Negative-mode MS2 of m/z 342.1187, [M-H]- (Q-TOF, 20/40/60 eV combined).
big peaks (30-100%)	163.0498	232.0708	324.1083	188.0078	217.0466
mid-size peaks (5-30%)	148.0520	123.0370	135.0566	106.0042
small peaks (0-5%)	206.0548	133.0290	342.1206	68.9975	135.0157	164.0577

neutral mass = 343.1256
formula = C14H16F3N5O2
fragments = 324.1083 C14H13F3N5O-; 232.0708 C9H9F3N3O-; 206.0548 C7H7F3N3O-; 188.0078 C6HF3N3O-; 163.0498 C6H6F3N2-; 148.0520 C7H6N3O-; 135.0566 C7H7N2O-; 123.0370 C6H4FN2-
rdbe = 8
smiles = CCn1cc(C(=O)NC2CC(O)C2n2cccn2)c(C(F)(F)F)n1
